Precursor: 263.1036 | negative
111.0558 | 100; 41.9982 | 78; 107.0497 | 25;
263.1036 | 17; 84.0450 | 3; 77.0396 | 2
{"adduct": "[M-H]-", "formula": "C13H16N2O4", "diagnostic_ions": "41.9982 = cyanate", "smiles": "OC(=O)C1CCCN(C(=O)OCc2ccccc2)N1", "instrument": "Orbitrap ID-X, MSn scans merged into one pseudo-MS2", "collision_energy": "NCE 20/30/40/60 merged"}
